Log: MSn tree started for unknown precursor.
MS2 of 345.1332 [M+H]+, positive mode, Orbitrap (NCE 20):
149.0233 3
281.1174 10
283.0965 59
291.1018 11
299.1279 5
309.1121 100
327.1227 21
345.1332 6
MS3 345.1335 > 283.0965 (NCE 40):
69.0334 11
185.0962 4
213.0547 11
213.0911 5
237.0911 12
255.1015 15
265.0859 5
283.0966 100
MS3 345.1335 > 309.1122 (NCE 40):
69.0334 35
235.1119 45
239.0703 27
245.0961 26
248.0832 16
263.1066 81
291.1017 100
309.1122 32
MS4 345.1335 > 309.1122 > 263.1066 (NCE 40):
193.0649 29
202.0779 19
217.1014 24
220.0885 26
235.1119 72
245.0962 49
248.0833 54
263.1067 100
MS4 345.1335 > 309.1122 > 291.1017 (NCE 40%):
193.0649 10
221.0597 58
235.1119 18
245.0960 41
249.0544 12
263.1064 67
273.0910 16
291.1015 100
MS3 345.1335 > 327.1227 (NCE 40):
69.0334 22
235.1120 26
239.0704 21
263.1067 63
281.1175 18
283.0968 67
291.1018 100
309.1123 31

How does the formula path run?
C19H21O6+ -(C2H6O2)-> C17H15O4+
C19H21O6+ -(H4O2)-> C19H17O4+ -(CH2O2)-> C18H15O2+
C19H21O6+ -(H4O2)-> C19H17O4+ -(H2O)-> C19H15O3+
C19H21O6+ -(H2O)-> C19H19O5+
Question: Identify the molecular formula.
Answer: C19H20O6
Question: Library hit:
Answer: Elmycin A
Question: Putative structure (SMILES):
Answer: CC1CC(=O)C2=C(C1)CC(O)C1(O)C2C(=O)c2cccc(O)c2C1O
